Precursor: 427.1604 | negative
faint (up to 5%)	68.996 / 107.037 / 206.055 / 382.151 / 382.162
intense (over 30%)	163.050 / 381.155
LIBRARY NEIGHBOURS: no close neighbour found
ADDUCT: [M+HCOO]-
NEUTRAL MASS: 382.1617
FORMULA: C18H21F3N4O2
FRAGMENTS: 381.155 C18H20F3N4O2-; 206.055 C7H7F3N3O-; 163.050 C6H6F3N2-
SMILES: O=C(NC1CCN(c2ccccc2OC)C1)c1cn(CC(F)(F)F)nc1C
INSTRUMENT: Bruker timsTOF Pro 2
COLLISION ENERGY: stepped 20/40/60 eV
CCS: 200.5
